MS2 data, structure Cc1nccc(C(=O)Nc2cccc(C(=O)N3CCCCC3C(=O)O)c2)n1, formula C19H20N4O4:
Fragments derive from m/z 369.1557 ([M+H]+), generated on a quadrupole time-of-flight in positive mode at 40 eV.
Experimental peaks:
S [30-100%]: m/z 240.077 [C13H10N3O2+]
M [5-30%]: m/z 93.045 [C5H5N2+] / 146.025 [C8H4NO2+] / 171.056 [C10H7N2O+] / 184.088 [C11H10N3+] / 212.083 [C12H10N3O+]
W [0-5%]: m/z 143.062 [C9H7N2+] / 199.051 [C11H7N2O2+]
CCS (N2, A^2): 193.3
